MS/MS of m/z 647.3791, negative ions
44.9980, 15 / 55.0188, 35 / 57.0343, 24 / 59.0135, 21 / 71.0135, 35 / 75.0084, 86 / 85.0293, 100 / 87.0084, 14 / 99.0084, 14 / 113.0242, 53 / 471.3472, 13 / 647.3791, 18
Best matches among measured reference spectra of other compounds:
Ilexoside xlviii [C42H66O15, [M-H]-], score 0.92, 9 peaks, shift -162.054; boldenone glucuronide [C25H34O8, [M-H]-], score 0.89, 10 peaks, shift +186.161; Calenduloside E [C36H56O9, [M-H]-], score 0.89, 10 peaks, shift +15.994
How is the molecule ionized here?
[M-H]-
Monoisotopic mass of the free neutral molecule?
648.3873
What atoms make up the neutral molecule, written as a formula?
C36H56O10
Assigned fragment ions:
113.0242 C5H5O3-, 85.0293 C4H5O2-, 75.0084 C2H3O3-, 71.0135 C3H3O2-, 55.0188 C3H3O-
SMILES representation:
CC1(C)CCC2(C(=O)O)CCC3(C)C(=CCC4C5(C)CCC(OC6OC(C(=O)O)C(O)C(O)C6O)C(C)(CO)C5CCC43C)C2C1
Name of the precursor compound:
Olean-12-en-28-oic acid, 3-(beta-D-glucopyranuronosyloxy)-23-hydroxy-, (3beta,5xi,9xi,18xi)-
source_family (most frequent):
Araliaceae
MS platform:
Orbitrap ID-X, MSn scans merged into one pseudo-MS2
Energy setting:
merged NCE 20/40/60
